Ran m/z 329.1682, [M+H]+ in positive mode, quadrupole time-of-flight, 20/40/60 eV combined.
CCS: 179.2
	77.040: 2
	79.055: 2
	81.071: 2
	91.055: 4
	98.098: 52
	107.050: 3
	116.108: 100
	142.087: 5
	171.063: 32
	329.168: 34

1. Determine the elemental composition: C16H22F2N2O3
2. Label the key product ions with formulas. 171.063 C9H9F2O+; 142.087 C7H12NO2+; 116.108 C6H14NO+; 98.098 C6H12N+
3. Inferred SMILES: CC1CN(C(=O)NCc2cccc(OCC(F)F)c2)CC(C)O1
